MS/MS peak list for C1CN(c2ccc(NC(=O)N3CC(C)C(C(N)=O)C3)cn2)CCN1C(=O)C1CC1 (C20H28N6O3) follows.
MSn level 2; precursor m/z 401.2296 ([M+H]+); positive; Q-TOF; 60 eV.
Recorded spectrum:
mz 69.0336 abund 7
mz 83.0492 abund 2
mz 84.0810 abund 8
mz 110.0606 abund 2
mz 112.0766 abund 14
mz 119.0250 abund 4
mz 136.0510 abund 3
mz 136.0881 abund 3
mz 138.0557 abund 3
mz 160.0504 abund 3
mz 162.0669 abund 100
mz 188.0826 abund 6
mz 205.1082 abund 19
CCS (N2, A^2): 205.1
